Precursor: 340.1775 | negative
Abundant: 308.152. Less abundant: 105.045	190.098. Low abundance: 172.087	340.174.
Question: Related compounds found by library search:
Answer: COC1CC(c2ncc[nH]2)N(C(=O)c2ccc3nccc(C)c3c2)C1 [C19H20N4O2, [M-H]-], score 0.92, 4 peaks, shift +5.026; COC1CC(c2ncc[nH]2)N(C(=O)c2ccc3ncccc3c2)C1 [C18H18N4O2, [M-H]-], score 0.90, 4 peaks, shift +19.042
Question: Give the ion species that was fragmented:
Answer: [M-H]-
Question: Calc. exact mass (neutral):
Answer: 341.1852
Question: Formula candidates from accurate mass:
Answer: C18H23N5O2 (-1.2 ppm), C10H25ClFN9O (-2.0 ppm), C12H29Cl2N7 (-4.0 ppm), C11H28FN7S2 (+4.7 ppm), C10H28ClN9S (-8.5 ppm); 30 CHNOPSFCl formulas within 10 ppm
Question: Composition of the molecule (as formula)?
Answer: C18H23N5O2
Question: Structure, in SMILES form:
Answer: COC1CC(c2ncc[nH]2)N(C(=O)c2ccc(NCC3CC3)nc2)C1
Question: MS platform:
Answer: Bruker timsTOF Pro 2
Question: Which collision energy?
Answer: 20 eV
Question: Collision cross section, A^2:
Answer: 191.6
